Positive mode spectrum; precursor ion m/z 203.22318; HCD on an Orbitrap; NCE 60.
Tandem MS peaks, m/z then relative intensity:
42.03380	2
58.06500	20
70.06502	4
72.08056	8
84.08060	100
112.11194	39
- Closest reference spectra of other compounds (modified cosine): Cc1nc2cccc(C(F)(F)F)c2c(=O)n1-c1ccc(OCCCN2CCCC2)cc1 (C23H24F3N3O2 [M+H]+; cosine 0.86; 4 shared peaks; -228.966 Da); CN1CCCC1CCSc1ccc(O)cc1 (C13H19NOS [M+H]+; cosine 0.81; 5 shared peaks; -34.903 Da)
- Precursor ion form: [M+H]+
- Exact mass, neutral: 202.2157
- MolecularFormula: C10H26N4
- Can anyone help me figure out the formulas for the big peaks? 112.11194 C7H14N+, 84.08060 C5H10N+, 72.08056 C4H10N+, 70.06502 C4H8N+, 58.06500 C3H8N+
- Compound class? Organonitrogen compounds / Amines
- Predicted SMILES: NCCCNCCCCNCCCN
- Can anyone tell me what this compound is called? spermine
- Where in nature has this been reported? Vicia faba, Homo sapiens, Glycine max, Pisum sativum, among others
